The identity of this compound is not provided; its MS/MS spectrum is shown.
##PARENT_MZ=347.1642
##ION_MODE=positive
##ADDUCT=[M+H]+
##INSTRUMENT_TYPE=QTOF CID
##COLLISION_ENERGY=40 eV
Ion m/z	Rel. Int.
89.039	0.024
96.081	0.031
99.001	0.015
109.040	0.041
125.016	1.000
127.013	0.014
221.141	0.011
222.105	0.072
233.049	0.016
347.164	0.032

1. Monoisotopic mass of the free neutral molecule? 346.1560
2. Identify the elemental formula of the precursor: C18H24ClN4O+
3. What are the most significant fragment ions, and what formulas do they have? 222.105 C13H17ClN+; 125.016 C7H6Cl+; 109.040 C5H5N2O+; 96.081 C6H10N+
4. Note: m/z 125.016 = C7H6Cl+
5. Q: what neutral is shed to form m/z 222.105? C5H7N3O
6. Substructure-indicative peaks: 125.016 = chlorobenzyl
7. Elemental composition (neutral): C18H23ClN4O
8. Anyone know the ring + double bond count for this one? 9
9. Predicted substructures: amide; tertiary amine; benzene ring; piperidine; pyrazole; aryl chloride
10. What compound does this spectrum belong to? N-({1-[(2-chlorophenyl)methyl]piperidin-4-yl}methyl)-1-methyl-1H-pyrazole-5-carboxamide
11. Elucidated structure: Cn1nccc1C(=O)NCC1CCN(Cc2ccccc2Cl)CC1
